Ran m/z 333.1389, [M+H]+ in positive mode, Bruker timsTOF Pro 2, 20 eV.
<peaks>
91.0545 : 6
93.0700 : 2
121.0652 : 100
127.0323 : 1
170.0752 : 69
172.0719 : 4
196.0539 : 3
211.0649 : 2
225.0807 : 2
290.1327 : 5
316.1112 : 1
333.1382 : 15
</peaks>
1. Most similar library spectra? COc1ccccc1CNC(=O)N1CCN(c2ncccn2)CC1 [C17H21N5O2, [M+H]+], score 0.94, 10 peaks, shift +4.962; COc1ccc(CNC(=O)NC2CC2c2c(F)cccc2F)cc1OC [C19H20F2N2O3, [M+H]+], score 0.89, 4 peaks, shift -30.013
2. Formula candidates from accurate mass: C11H23F2N2O5P (+1.1 ppm), C14H25N2O3PS (-2.2 ppm), C16H20N4O2S (+2.8 ppm); 64 CHNOPSFCl formulas within 10 ppm
3. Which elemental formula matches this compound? C16H20N4O2S
4. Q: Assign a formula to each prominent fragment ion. 170.0752 C7H12N3S+, 121.0652 C8H9O+, 91.0545 C7H7+
5. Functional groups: methoxy; urea; benzene ring; piperazine; thiazole
6. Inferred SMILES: COc1ccccc1CNC(=O)N1CCN(c2nccs2)CC1
